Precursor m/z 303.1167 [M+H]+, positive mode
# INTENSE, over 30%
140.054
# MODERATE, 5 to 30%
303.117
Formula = C16H18N2O2S
Precursor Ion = C16H19N2O2S+
Fragments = 140.054 C7H10NS+
Groups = amide, benzene ring, thiazole
Smiles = CCC(C)(NC(=O)C1Cc2ccccc2O1)c1nccs1
Instrument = Bruker timsTOF Pro 2
Collision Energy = 20 eV
Ccs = 167.8
